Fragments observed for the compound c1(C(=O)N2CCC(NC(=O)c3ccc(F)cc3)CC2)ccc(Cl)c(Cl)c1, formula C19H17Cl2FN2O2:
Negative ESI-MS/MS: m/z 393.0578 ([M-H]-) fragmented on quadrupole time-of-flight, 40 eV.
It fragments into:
strong (>30%): 137.041 [C8H6FO-] 138.036 [C7H5FNO-] 187.968 192.083 [C11H11FNO-] 393.059 [C19H16Cl2FN2O2-]
medium (5-30%): 95.031 [C6H4F-] 164.051 240.995
weak (<5%): 120.024 [C7H3FN-]
